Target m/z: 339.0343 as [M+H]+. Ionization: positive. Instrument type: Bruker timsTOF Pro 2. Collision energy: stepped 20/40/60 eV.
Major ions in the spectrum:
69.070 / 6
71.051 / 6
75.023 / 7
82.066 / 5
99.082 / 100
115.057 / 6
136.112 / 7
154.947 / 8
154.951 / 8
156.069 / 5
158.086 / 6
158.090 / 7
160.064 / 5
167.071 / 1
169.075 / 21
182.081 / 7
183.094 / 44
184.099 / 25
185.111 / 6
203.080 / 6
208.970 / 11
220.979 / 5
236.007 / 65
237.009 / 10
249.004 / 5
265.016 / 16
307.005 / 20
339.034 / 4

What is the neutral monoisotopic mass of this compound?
338.0266
Formula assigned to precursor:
C14H16BrN2O3+
What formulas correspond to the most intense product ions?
183.094 C12H11N2+, 169.075 C11H9N2+, 99.082 C6H11O+
If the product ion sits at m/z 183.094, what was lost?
C2H5BrO3
Give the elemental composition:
C14H15BrN2O3
Sum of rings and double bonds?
8
Tentative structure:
COCC(C)=CCn1c(-c2cccc(Br)c2)noc1=O
